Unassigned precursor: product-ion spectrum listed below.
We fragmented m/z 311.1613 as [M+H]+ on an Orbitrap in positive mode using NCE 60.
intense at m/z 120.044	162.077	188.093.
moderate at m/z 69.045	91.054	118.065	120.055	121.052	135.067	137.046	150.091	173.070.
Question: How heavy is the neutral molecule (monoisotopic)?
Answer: 310.1542
Question: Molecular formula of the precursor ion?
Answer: C16H19N6O+
Question: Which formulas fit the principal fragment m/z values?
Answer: 188.093 C9H10N5+; 162.077 C7H8N5+; 121.052 C7H7NO+; 120.044 C7H6NO+; 118.065 C8H8N+
Question: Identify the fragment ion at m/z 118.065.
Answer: C8H8N+
Question: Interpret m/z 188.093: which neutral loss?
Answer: C7H9NO
Question: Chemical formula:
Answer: C16H18N6O
Question: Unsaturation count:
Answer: 11
Question: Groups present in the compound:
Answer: methoxy; aniline nitrogen; nitrile; benzene ring; piperazine; pyrimidine
Question: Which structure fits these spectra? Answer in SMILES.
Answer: COc1ccccc1N1CCN(c2ncc(C#N)c(N)n2)CC1
